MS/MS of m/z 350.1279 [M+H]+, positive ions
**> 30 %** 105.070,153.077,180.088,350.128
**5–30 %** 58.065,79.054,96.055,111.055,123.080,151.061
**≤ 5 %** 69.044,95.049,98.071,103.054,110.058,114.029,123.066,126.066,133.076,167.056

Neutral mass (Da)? 349.1209. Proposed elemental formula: C15H19N5O3S. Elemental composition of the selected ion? C15H20N5O3S+. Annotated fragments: 180.088 C7H10N5O+, 153.077 C6H9N4O+, 151.061 C6H7N4O+, 105.070 C8H9+, 58.065 C3H8N+. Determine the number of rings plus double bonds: 9. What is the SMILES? c1(C)ccc(S(=O)(=O)NCc2nnc3n2CCN(C)C3=O)c(C)c1. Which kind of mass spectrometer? Orbitrap ID-X. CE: stepped or merged NCE 15/20/60.
